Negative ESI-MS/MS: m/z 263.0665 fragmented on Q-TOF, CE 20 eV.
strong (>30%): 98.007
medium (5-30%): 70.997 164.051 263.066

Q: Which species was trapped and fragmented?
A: [M-H]-
Q: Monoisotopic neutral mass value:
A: 264.0733
Q: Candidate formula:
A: C13H13FN2OS
Q: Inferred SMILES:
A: c1cc(C(C)NC(=O)c2scnc2C)ccc1F
